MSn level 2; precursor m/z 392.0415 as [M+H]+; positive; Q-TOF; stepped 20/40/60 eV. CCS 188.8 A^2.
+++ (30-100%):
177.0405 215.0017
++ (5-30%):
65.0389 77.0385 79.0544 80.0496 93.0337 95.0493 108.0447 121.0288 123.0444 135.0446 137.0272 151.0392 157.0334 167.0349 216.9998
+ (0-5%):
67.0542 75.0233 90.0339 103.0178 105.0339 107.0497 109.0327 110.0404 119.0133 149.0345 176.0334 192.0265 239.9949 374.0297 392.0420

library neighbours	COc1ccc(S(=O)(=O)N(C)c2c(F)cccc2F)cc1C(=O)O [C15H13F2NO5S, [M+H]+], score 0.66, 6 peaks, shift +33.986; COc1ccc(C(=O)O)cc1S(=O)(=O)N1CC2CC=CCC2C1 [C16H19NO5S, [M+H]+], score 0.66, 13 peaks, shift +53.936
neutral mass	391.0337
formula	C15H12F3NO6S
precursor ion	C15H13F3NO6S+
diagnostic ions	135.0446 = methylenedioxybenzyl or methoxybenzoyl, 77.0385 = phenyl
smiles	COc1ccc(C(=O)O)cc1S(=O)(=O)Nc1ccccc1OC(F)(F)F
name	4-methoxy-3-{[2-(trifluoromethoxy)phenyl]sulfamoyl}benzoic acid
